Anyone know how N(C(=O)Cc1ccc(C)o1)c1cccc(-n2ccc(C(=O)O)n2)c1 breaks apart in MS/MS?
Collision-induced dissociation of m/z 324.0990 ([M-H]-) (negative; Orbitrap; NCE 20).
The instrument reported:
280.108 100 C16H14N3O2-
184.051 40 C10H6N3O-
158.072 22 C9H8N3-
324.098 8 C17H14N3O4-
121.029 4 C7H5O2-
